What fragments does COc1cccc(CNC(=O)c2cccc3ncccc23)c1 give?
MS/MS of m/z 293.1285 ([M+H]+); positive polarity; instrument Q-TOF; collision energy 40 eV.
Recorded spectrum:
dominant:
158.061
intermediate:
91.055 121.065 128.050 129.058 130.066 156.045
minor:
77.039 103.055 144.069 206.097 277.098
